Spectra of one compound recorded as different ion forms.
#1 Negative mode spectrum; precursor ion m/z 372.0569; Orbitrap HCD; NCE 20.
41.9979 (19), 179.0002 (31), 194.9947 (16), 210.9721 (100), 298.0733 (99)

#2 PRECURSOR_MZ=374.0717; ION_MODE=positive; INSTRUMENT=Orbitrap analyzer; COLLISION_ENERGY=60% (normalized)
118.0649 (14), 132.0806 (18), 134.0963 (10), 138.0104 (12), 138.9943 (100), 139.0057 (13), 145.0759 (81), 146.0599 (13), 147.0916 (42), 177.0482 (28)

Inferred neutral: 373.0642 from 372.0569 as [M-H]-, 373.0644 from 374.0717 as [M+H]+
Formula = C18H16ClN3O2S
Fragments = from the [M+H]+ precursor, 177.0482 C9H9N2S+; 147.0916 C9H11N2+; 145.0759 C9H9N2+; 138.9943 C7H4ClO+; 132.0806 C9H10N+
Smiles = Cc1ccc(C)c(N2C(=O)CSC2=NNC(=O)c2ccccc2Cl)c1
